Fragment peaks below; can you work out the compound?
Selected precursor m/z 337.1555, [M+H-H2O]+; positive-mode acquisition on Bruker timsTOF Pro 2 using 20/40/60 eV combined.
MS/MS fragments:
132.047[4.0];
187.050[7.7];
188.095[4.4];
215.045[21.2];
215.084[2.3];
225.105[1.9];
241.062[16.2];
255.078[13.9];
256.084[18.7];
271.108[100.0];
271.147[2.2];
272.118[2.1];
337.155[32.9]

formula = C20H22N2O4
smiles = CC(C)(C)c1nc2cc(NC(=O)C3C4C=CC(C4)C3C(=O)O)ccc2o1
